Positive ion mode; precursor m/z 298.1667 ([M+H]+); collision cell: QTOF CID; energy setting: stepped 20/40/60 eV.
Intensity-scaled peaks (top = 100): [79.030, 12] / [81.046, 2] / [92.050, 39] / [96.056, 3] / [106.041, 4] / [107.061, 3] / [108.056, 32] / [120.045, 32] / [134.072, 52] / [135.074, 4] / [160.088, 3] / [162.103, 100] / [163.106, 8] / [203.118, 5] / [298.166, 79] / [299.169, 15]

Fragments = 203.118 C12H15N2O+, 162.103 C9H12N3+, 134.072 C7H8N3+, 120.045 C7H6NO+, 108.056 C5H6N3+, 106.041 C5H4N3+, 92.050 C6H6N+, 79.030 C4H3N2+
Formula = C16H19N5O
Groups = amide; aniline nitrogen; pyridine; piperidine; pyrimidine
Name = 6-methyl-N-[1-(pyrimidin-2-yl)piperidin-3-yl]pyridine-3-carboxamide
Smiles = Cc1ccc(C(=O)NC2CCCN(c3ncccn3)C2)cn1
